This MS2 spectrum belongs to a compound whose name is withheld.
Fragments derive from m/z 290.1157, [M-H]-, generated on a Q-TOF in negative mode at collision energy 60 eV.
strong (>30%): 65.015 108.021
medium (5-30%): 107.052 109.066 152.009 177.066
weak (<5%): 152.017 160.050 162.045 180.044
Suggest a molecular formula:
C14H17N3O4
Structural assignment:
O=C(OCC)c1cc(NC(=O)c2cc(C)c(CC)o2)[nH]n1
Any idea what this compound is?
ethyl 5-(5-ethyl-4-methylfuran-2-amido)-1H-pyrazole-3-carboxylate
